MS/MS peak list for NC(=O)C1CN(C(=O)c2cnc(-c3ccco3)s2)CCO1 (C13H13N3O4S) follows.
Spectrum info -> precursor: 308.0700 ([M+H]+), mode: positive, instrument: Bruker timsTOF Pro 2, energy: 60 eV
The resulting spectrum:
BIG PEAKS, 30-100%	150.001 [C7H4NOS+]
MID-SIZE PEAKS, 5-30%	86.061 [C4H8NO+],94.996,106.030,122.007 [C6H4NS+],122.991
SMALL PEAKS, 0-5%	110.990,177.996 [C8H4NO2S+]
CCS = 165.9
